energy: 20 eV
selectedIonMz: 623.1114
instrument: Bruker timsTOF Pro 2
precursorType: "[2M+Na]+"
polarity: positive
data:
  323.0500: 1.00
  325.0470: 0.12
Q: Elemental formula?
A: C12H16N2O3S2
